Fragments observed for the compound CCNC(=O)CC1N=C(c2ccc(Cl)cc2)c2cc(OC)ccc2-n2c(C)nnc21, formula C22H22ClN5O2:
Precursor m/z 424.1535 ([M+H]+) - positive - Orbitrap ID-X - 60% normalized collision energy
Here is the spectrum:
337.0850;100.0 [C18H14ClN4O+], 269.0476;61.3, 310.0743;58.7 [C17H13ClN3O+], 285.0791;52.9 [C16H14ClN2O+], 295.0727;44.1 [C16H12ClN4+], 311.0821;43.9, 270.0670;27.1, 302.1166;26.8 [C15H17ClN5+], 268.0526;20.6 [C16H11ClNO+], 109.0505;19.5, 137.0150;18.7, 338.0923;15.8, 242.0604;15.5, 323.0678;13.1 [C17H12ClN4O+], 275.1051;12.9, 201.0893;10.2
